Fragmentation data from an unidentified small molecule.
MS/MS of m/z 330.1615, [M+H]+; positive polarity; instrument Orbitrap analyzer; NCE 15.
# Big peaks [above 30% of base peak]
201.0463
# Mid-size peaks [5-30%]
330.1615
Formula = C20H24ClNO
Name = cloperastine
Smiles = Clc1ccc(C(OCCN2CCCCC2)c2ccccc2)cc1
